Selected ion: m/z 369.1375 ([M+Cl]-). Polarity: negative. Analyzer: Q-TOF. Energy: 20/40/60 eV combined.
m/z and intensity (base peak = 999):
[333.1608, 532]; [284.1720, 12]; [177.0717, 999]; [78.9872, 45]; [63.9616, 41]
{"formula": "C13H26N4O4S", "fragments": "333.1608 C13H25N4O4S-; 177.0717 C6H13N2O2S-; 78.9872 CH3O2S-", "smiles": "CS(=O)(=O)NC1CCCN(C(=O)NCCN2CCOCC2)C1"}
